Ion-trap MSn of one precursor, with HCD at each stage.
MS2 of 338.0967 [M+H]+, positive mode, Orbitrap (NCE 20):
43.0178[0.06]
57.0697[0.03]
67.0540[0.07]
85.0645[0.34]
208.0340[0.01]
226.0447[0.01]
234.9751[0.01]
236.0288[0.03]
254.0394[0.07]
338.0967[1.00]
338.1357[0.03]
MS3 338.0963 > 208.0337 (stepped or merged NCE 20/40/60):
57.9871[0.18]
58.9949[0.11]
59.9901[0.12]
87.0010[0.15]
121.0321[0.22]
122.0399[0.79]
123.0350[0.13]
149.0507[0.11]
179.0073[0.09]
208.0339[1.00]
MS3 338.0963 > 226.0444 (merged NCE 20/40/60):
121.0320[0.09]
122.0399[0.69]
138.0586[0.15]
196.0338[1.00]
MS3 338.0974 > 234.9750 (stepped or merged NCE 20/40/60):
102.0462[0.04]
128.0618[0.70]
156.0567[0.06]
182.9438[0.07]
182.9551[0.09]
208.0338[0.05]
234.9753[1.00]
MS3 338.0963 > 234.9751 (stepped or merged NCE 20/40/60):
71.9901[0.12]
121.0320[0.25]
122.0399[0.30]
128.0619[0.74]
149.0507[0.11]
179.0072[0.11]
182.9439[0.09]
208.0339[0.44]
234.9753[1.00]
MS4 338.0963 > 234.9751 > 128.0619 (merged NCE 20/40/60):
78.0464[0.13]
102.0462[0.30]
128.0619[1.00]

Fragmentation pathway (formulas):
C15H17FN3O3S+ -(C6H10O3)-> C9H7FN3S+
C15H17FN3O3S+ -(C6H8O2)-> C9H9FN3OS+
formula	C15H16FN3O3S
smiles	O=C(O)CSc1nnc(-c2ccc(F)cc2)n1CC1CCCO1
